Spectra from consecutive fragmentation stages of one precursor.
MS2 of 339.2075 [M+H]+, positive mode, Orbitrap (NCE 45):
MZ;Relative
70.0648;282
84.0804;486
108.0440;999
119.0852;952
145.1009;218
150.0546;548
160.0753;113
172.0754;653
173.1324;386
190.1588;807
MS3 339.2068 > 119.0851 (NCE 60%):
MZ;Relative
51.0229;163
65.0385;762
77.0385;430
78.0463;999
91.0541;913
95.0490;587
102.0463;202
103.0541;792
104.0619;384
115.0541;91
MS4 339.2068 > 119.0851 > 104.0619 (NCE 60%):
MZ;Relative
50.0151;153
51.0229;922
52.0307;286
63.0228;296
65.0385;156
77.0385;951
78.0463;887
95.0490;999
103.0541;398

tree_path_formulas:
C21H27N2O2+ -(C12H16N2O2)-> C9H11+ -(CH3)-> C8H8+
Question: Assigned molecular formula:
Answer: C21H26N2O2
Question: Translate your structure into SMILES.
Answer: CCc1ccc(C2CCCN(C(=O)CCc3ccc(=O)[nH]c3)C2)cc1
